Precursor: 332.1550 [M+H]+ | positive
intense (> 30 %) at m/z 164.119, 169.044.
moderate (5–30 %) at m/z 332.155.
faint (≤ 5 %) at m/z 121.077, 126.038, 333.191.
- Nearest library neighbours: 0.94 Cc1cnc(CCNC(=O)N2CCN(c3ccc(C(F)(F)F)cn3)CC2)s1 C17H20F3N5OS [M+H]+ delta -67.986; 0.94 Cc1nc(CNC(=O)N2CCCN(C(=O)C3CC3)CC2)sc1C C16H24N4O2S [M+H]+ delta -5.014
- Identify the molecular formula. C16H21N5OS
- Give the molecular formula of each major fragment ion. 169.044 C7H9N2OS+; 164.119 C9H14N3+; 126.038 C6H8NS+; 121.077 C7H9N2+
- Total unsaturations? 9
- What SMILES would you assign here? C1CN(C(=O)NCCc2ncc(C)s2)CCN1c1ccccn1
- MS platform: Bruker timsTOF Pro 2
- Which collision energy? 20 eV
